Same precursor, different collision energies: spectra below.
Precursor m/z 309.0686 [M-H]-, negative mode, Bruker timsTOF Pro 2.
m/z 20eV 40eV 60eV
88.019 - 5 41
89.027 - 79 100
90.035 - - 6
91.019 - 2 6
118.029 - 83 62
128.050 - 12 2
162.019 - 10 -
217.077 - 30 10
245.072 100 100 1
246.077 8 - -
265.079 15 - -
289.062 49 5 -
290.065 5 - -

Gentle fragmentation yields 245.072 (C16H9N2O-) as the main ion, while stronger fragmentation makes 89.027 (C6H3N-) the main ion.
What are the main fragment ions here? 289.062 C17H9N2O3-, 265.079 C16H10FN2O-, 245.072 C16H9N2O-, 217.077 C15H9N2-, 128.050 C9H6N-, 118.029 C7H4NO-, 89.027 C6H3N-, 88.019 C6H2N-
What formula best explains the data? C17H11FN2O3
Candidate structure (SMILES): O=C(O)c1ccc(F)c(NC(=O)c2ccc3ncccc3c2)c1
